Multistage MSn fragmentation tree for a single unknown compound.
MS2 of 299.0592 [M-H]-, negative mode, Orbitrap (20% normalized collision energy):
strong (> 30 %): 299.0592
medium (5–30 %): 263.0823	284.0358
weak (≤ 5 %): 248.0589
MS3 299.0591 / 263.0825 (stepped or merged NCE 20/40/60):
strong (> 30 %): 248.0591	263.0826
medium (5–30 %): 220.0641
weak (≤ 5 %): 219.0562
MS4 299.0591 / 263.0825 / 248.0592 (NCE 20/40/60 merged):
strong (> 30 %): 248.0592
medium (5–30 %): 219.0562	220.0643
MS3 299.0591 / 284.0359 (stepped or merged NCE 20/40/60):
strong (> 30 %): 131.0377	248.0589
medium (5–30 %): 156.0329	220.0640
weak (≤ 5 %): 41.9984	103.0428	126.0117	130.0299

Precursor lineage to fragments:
C16H12ClN2O2-, minus ClH gives C16H11N2O2-, minus CH3 gives C15H8N2O2-
C16H12ClN2O2-, minus CH3 gives C15H9ClN2O2-
Formula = C16H13ClN2O2
Smiles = O(C)c1ccc2[nH]c(C(=O)Nc3ccccc3Cl)cc2c1
Name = N-(2-chlorophenyl)-5-methoxy-1H-indole-2-carboxamide
